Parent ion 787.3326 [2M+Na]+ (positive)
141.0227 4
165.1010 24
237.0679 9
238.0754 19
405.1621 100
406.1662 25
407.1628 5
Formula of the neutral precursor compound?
C22H26N2O2S
Write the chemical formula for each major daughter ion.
165.1010 C7H14N2NaO+
Canonical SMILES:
O=C(CSC(c1ccccc1)c1ccccc1)NCCC(=O)N1CCCC1
Identify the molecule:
2-[(diphenylmethyl)sulfanyl]-N-[3-oxo-3-(pyrrolidin-1-yl)propyl]acetamide
MS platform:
Bruker timsTOF Pro 2
CE:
60 eV
Collision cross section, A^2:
278.6
